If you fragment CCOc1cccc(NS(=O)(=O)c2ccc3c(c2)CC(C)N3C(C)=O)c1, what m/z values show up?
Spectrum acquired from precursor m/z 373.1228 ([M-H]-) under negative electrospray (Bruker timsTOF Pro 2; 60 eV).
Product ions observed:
329.0597 ... 195 C16H13N2O4S-
279.1138 ... 156
238.0537 ... 230 C11H12NO3S-
237.1040 ... 241
222.0797 ... 218
221.0728 ... 398
212.1082 ... 144
210.0928 ... 173
195.0684 ... 134
174.0925 ... 1000 C11H12NO-
157.0523 ... 95
135.0688 ... 113 C8H9NO-
116.0498 ... 100 C8H6N-
115.0421 ... 103
108.0447 ... 183 C6H6NO-
107.0368 ... 402
CCS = 192.6
